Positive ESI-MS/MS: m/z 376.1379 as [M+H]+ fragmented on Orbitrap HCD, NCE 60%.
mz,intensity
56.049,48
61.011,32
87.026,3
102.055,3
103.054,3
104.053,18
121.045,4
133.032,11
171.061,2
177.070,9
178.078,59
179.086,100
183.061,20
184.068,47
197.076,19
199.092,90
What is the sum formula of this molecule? C20H22FNO3S
Candidate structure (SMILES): CSCCC(NC(=O)C(C)c1ccc(-c2ccccc2)c(F)c1)C(=O)O
